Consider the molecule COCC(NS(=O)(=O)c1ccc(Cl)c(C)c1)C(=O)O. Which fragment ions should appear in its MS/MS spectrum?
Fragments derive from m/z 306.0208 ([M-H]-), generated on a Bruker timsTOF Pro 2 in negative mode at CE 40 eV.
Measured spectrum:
124.008:7 125.016:100 139.031:7 140.027:6 141.011:5 166.005:3 166.042:3 187.970:7 188.978:65 194.028:5 196.971:5 203.989:24 230.005:19
